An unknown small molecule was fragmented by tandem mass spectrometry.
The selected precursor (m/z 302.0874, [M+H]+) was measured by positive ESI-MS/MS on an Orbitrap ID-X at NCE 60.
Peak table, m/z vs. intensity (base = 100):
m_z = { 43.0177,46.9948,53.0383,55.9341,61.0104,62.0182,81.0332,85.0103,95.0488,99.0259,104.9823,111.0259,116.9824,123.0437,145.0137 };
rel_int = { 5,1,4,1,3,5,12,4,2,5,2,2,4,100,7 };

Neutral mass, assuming [M+H]+: 302.0874 - 1.0073 = 301.0801 Da.
Neutral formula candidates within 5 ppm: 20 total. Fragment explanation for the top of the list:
C9H15F3N3O3P -0.6 ppm, 86%
C8H20ClN5OS2 +1.1 ppm, 89%
C13H19NO3S2 -1.7 ppm, 99%
C13H11N5O4 -3.3 ppm, 83%
C11H10F3N5O2 +4.9 ppm, 83%
In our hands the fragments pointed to C13H19NO3S2: -1.7 ppm, RDBE 5.
With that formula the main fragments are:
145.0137 C6H9S2+, loss of C7H11NO3
123.0437 C7H7O2+, loss of C6H13NOS2
99.0259 C5H7S+, loss of C8H13NO3S
81.0332 C5H5O+, loss of C8H15NO2S2
62.0182 C2H6S+, loss of C11H14NO3S
Fragment-to-structure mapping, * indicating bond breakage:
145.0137 *CC1(*)CSCCSC1
123.0437 *C(=O)c1cc(C)oc1C
Correct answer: Cc1cc(C(=O)NCC2(O)CSCCSC2)c(C)o1 with formula C13H19NO3S2
